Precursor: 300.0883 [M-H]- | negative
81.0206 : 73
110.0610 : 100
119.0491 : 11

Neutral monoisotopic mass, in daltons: 301.0950. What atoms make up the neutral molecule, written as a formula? C16H15NO5. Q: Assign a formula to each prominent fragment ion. 119.0491 C8H7O-; 110.0610 C6H8NO-. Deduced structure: Cc1oc(CNC(=O)C2COc3ccccc32)cc1C(=O)O. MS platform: Bruker timsTOF Pro 2. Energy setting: 60 eV. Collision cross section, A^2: 192.2.
